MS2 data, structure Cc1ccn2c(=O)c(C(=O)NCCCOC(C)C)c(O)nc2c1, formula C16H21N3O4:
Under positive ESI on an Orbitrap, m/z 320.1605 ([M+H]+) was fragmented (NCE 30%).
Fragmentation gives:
Peak | m/z | Relative | ion
--- | --- | --- | ---
1 | 118.1226 | 72 | C6H16NO+
2 | 135.0553 | 44 | C7H7N2O+
3 | 203.0452 | 999 | C10H7N2O3+
4 | 221.0558 | 517 | 
5 | 260.1031 | 52 | C13H14N3O3+
6 | 320.1605 | 34 | C16H22N3O4+
